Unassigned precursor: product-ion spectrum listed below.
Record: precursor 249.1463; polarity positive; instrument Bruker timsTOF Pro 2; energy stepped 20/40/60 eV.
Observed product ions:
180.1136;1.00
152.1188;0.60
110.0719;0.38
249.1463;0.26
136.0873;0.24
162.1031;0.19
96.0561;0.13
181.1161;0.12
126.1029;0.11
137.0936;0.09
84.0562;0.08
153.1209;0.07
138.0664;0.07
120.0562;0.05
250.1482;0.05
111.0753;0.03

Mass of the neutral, [M+H]+ basis: 249.1463 - 1.0073 = 248.1390 Da
Accurate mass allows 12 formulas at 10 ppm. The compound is C11H16N6O (+1.9 ppm, 7 rings plus double bonds).
How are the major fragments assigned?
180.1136 C9H14N3O+, loss of C2H3N3
162.1031 C9H12N3+, loss of C2H5N3O
152.1188 C8H14N3+, loss of C3H3N3O
138.0664 C6H8N3O+, loss of C5H9N3
136.0873 C7H10N3+, loss of C4H7N3O
126.1029 C6H12N3+, loss of C5H5N3O
110.0719 C5H8N3+, loss of C6H9N3O
96.0561 C4H6N3+, loss of C7H11N3O
84.0562 C3H6N3+, loss of C8H11N3O
Output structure CC(C)c1cc(NC(=O)C(C)n2cncn2)[nH]n1, formula C11H16N6O.
